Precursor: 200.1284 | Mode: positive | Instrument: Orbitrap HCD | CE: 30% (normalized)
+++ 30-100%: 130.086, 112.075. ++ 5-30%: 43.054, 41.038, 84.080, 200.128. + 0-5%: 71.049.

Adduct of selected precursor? [M+H]+
Mass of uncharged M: 199.1208
Which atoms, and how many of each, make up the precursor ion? C10H18NO3+
Interpret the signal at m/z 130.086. C6H12NO2+
Parent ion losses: C4H8O2 (C4H8O2) to 112.075
Diagnostic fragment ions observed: 84.080 = tetrahydropyridinium (piperidine type)
Best-fit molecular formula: C10H17NO3
Deduced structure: CC(C)C(=O)N1CCC(C(=O)O)CC1
